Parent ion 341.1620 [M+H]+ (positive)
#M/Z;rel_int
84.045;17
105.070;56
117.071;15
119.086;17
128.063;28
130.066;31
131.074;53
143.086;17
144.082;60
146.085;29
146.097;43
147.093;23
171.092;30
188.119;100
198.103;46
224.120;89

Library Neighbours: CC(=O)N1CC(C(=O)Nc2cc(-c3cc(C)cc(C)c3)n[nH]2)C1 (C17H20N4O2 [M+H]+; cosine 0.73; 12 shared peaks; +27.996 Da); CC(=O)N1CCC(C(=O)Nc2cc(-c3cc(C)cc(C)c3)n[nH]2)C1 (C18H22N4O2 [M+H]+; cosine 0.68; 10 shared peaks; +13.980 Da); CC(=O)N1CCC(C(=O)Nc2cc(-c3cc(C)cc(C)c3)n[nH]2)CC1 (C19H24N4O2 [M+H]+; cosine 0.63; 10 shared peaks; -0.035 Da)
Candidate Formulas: C18H20N4O3 (+3.5 ppm), C16H17FN8 (-3.8 ppm), C23H20N2O (-8.3 ppm), C15H22ClFN6 (-9.2 ppm), C8H21ClF4N8 (+9.8 ppm); 49 CHNOPSFCl formulas within 10 ppm
Formula: C18H20N4O3
Precursor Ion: C18H21N4O3+
Smiles: Cc1cc(C)cc(-c2cc(NC(=O)CCN3C(=O)CCC3=O)[nH]n2)c1
Instrument: Bruker timsTOF Pro 2
Collision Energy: 60 eV
Ccs: 190.0
